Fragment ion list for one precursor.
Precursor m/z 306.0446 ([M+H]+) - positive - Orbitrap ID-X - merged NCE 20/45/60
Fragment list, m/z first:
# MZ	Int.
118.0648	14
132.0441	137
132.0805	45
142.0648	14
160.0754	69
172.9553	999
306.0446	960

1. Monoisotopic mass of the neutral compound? 305.0374
2. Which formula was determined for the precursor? C16H14Cl2NO+
3. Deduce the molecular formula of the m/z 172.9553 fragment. C7H3Cl2O+
4. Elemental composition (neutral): C16H13Cl2NO
5. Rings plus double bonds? 10
6. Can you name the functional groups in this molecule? amide; benzene ring; aryl chloride
7. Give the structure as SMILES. O=C(c1c(Cl)cccc1Cl)N1CCCc2ccccc21
8. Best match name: 1-(2,6-dichlorobenzoyl)-1,2,3,4-tetrahydroquinoline
